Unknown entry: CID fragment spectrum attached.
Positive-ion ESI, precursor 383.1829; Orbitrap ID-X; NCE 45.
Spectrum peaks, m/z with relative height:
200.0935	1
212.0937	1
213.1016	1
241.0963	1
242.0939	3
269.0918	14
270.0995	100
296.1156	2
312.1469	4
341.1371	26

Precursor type [M+H]+; M(neutral) = 383.1829 - 1.0073 = 382.1756 Da.
42 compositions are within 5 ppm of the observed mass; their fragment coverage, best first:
C19H22N6O3 +0.7 ppm, 100%
C17H24F2N6S +1.3 ppm, 99%
C11H24ClFN10O2 0.0 ppm, 97%
C16H23FN6O4 -2.2 ppm, 90%
Second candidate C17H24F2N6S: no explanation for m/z 241.0963. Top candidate C19H22N6O3: C14H13N2O2+.
Given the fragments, C19H22N6O3 is the most plausible formula (+0.7 ppm; RDBE 12).
Explained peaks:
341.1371 C16H17N6O3+, loss of propene (C3H6)
312.1469 C16H18N5O2+, loss of C3H5NO
270.0995 C13H12N5O2+, loss of C6H11NO
So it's CC(Oc1ccc2c(c1)OCCn1cc(-c3ncnn3C(C)C)nc1-2)C(N)=O, which fits C19H22N6O3.
Class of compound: Benzenoids / Phenol ethers
